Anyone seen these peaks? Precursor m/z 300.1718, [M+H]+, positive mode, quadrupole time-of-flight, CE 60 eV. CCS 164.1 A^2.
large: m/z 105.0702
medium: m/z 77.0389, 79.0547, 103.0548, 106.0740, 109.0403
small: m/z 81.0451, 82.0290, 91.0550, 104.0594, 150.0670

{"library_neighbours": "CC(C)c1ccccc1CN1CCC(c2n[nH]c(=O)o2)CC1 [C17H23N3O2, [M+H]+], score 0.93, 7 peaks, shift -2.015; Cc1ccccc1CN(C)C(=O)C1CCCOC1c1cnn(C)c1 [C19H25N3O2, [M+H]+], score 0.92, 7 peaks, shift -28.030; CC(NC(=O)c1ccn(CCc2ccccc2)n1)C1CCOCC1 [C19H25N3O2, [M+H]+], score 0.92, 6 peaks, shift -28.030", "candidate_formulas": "C10H21N9S (+1.5 ppm), C17H21N3O2 (+3.8 ppm), C12H27FNO4P (-5.5 ppm); 22 CHNOPSFCl formulas within 10 ppm", "formula": "C17H21N3O2", "rdbe": "9", "groups": "amide, methoxy, benzene ring, pyrimidine", "smiles": "COc1nccc(C(=O)N(C)C(C)Cc2ccc(C)cc2)n1"}
